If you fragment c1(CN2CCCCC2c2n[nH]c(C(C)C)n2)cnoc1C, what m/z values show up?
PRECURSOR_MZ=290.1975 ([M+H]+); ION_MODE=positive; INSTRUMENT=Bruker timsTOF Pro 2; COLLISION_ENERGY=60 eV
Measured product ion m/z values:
strong (>30%): 84.081 97.064 112.087
medium (5-30%): 70.041 96.045 96.056 162.103 165.114
weak (<5%): 138.103 150.103
